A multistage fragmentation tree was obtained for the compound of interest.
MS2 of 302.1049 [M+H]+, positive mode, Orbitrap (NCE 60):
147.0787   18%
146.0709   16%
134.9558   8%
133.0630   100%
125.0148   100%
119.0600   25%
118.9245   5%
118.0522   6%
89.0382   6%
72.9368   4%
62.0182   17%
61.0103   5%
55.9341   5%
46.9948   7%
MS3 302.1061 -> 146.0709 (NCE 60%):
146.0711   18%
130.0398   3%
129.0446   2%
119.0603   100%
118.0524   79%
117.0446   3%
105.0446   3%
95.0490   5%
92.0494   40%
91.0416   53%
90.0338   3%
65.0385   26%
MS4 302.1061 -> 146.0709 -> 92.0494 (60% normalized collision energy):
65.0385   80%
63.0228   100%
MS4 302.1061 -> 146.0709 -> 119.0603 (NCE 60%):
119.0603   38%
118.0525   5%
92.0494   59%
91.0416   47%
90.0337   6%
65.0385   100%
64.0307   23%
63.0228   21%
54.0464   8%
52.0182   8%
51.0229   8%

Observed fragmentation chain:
C16H17ClN3O+ -(C8H9ClO)-> C8H8N3+ -(C2H2N2)-> C6H6N+
C16H17ClN3O+ -(C8H9ClO)-> C8H8N3+ -(CHN)-> C7H7N2+
{"formula": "C16H16ClN3O", "smiles": "OCCNc1nc2ccccc2n1Cc1cccc(Cl)c1"}
